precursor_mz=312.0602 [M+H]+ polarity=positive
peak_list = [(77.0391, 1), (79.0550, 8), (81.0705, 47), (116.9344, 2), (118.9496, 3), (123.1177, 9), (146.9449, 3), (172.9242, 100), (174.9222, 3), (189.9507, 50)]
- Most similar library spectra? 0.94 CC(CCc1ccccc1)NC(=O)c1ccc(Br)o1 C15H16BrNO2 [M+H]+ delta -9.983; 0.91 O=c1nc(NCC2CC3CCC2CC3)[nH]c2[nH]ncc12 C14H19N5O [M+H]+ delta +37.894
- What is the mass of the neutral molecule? 311.0521
- Which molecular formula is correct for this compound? C14H18BrNO2
- Rings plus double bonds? 6
- 2D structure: CC(NC(=O)c1ccc(Br)o1)C1CC2CCC1C2
- Which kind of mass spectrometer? Bruker timsTOF Pro 2
- Energy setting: 40 eV
- CCS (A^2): 166.9
